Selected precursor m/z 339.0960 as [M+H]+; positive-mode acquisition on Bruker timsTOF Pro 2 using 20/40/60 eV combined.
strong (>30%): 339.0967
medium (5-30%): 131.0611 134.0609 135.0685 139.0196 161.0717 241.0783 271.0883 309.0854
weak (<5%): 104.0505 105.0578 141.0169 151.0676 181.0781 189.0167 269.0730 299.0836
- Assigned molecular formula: C16H13F3N2O3
- Molecular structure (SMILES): c1c(NC(=O)c2c(F)cccc2OC(F)F)cnc2c1COCC2
- Proper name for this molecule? 2-(difluoromethoxy)-6-fluoro-N-{5H,7H,8H-pyrano[4,3-b]pyridin-3-yl}benzamide
